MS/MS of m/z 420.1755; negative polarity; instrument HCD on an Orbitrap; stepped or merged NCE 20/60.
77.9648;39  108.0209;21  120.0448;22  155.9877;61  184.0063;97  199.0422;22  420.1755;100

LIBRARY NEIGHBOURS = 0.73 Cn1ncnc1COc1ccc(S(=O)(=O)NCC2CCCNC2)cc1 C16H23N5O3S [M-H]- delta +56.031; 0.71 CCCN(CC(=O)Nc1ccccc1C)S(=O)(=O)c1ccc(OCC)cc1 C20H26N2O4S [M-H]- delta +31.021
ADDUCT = [M-H]-
FORMULA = C21H28FN3O3S
PRECURSOR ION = C21H27FN3O3S-
GROUPS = tertiary amine, aniline nitrogen, sulfonamide, benzene ring, piperazine, aryl fluoride
SMILES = CCCOc1ccc(S(=O)(=O)NCCN2CCN(c3ccc(F)cc3)CC2)cc1
